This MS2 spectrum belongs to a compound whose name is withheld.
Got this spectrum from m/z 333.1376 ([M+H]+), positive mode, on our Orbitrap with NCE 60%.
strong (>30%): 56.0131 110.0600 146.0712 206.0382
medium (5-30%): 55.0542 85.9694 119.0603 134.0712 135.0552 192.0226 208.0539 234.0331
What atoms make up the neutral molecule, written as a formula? C16H20N4O2S
Structure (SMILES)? Cc1cccn2c(=O)nc(SCC(=O)NC3CCCCC3)nc12
